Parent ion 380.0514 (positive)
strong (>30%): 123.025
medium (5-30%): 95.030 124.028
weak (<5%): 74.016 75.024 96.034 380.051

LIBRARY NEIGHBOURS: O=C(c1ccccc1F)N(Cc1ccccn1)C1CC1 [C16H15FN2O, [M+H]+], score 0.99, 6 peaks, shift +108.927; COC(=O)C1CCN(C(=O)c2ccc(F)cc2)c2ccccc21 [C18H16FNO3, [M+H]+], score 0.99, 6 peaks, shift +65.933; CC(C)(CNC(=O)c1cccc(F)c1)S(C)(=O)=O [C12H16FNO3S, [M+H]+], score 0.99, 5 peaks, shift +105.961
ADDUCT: [M+H]+
CANDIDATE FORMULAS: C16H11F2N3O4S (+0.8 ppm), C13H19Cl2N5S2 (-4.7 ppm), C11H20ClFNO6PS (+5.2 ppm), C20H11FNO4P (+8.3 ppm), C10H9F3N7O4P (+9.4 ppm); 162 CHNOPSFCl formulas within 10 ppm
FORMULA: C16H11F2N3O4S
SMILES: Nc1cc(OC(=O)c2ccc(F)cc2)nn1S(=O)(=O)c1cccc(F)c1
NAME: 5-amino-1-(3-fluorobenzenesulfonyl)-1H-pyrazol-3-yl 4-fluorobenzoate
INSTRUMENT: Bruker timsTOF Pro 2
COLLISION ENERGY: 20/40/60 eV combined
CCS: 180.9
